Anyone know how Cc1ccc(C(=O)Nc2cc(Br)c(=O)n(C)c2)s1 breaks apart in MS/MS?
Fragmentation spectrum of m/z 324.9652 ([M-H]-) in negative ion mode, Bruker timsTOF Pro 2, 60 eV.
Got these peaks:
78.9188; 100%
97.0114; 25%
183.9270; 11%
183.9317; 2%
CCS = 166.7
